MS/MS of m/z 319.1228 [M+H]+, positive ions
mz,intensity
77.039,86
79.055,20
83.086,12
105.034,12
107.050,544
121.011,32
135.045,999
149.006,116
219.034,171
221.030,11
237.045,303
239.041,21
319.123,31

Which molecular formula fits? C15H18N4O2S
Label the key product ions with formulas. 237.045 C9H9N4O2S+, 219.034 C9H7N4OS+, 149.006 C8H5OS+, 135.045 C8H7O2+, 121.011 C7H5S+, 107.050 C7H7O+, 77.039 C6H5+
Candidate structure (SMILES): O=C(O)c1ccc(CSc2nnnn2C2CCCCC2)cc1
MS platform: Bruker timsTOF Pro 2
Which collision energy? stepped 20/40/60 eV
Collision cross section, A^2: 176.4
